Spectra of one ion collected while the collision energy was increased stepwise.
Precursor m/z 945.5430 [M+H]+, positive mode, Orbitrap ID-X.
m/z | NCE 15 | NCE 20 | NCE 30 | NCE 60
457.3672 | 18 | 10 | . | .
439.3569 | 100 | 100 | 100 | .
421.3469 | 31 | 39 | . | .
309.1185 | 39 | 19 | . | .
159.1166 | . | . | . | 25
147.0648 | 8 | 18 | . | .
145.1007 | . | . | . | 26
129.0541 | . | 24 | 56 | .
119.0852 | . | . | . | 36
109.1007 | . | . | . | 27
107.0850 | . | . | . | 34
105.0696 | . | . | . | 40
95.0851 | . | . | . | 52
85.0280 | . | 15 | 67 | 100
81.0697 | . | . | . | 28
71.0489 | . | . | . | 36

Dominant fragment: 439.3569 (C30H47O2+) at low energy, 85.0280 (C4H5O2+) at high energy.
1. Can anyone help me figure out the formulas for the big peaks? 457.3672 C30H49O3+, 439.3569 C30H47O2+, 421.3469 C30H45O+, 147.0648 C6H11O4+, 145.1007 C11H13+, 129.0541 C6H9O3+, 119.0852 C9H11+, 109.1007 C8H13+
2. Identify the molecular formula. C48H80O18
3. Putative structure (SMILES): CC1OC(OC2C(COC3OC(CO)C(O)C(O)C3O)OC(OC3CCC4(C)C(CCC5(C)C4CC=C4C6CC(C)(C)CCC6(CO)C(O)CC45C)C3(C)CO)C(O)C2O)C(O)C(O)C1O
4. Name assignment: Nepasaikosaponin k
